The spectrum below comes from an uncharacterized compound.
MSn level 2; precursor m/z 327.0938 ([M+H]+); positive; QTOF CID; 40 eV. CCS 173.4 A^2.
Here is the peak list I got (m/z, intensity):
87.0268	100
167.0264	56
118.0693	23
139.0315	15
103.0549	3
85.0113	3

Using [M+H]+, the arithmetic 327.0938 - 1.0073 gives 326.0865 Da for M.
Of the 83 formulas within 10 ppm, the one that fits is C15H19ClN2O2S (+2.9 ppm, RDBE 7).
Annotated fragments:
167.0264 C9H8ClO+, loss of C6H12N2OS
139.0315 C8H8Cl+, loss of C7H12N2O2S
118.0693 C5H12NS+, loss of C10H8ClNO2
103.0549 C8H7+, loss of C7H13ClN2O2S
87.0268 C4H7S+, loss of C11H13ClN2O2
Structural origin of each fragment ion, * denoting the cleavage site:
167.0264 *Cc1cc(Cl)cc2c1OCC2
118.0693 *N(C)C1CCSC1
87.0268 *C1CCSC1
The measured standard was 1-[(5-chloro-2,3-dihydro-1-benzofuran-7-yl)methyl]-3-methyl-3-(thiolan-3-yl)urea (C15H19ClN2O2S), SMILES CN(C(=O)NCc1cc(Cl)cc2c1OCC2)C1CCSC1.
